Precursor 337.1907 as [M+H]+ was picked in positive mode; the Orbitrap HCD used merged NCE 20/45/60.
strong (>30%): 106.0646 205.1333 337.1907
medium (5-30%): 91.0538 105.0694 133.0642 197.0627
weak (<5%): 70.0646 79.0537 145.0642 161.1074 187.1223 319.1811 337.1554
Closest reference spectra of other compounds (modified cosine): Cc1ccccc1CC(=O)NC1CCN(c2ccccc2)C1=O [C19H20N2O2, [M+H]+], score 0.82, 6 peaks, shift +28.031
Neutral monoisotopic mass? 336.1838
Formula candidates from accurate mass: C21H24N2O2 (-1.1 ppm), C13H26ClFN6O (-1.9 ppm), C15H30Cl2N4 (-4.0 ppm); 16 CHNOPSFCl formulas within 5 ppm
What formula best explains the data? C21H24N2O2
Peak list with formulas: 205.1333 C12H17N2O+; 133.0642 C9H9O+; 106.0646 C7H8N+; 105.0694 C8H9+; 91.0538 C7H7+; 70.0646 C4H8N+
Which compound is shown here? N-[3-methyl-4-(2-oxopiperidin-1-yl)phenyl]-3-phenylpropanamide
Top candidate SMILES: Cc1cc(NC(=O)CCc2ccccc2)ccc1N1CCCCC1=O
